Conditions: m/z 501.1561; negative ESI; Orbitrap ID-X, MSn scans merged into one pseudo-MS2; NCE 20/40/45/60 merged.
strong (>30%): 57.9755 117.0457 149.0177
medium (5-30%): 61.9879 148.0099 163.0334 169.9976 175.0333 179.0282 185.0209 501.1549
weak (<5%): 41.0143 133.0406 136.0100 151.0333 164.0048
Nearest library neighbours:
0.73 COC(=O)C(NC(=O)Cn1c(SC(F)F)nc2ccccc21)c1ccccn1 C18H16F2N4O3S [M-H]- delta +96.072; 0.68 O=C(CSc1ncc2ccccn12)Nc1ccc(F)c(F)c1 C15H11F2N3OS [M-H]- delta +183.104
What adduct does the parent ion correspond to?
[M-H]-
Predicted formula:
C23H30N6OS3
Formula, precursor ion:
C23H29N6OS3-
Class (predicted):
Amino acids, peptides, and analogues
Proposed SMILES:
CSc1cc(C)nc(SC)c1NC(=O)CN1CCN(CCSc2nc3ccccc3[nH]2)CC1
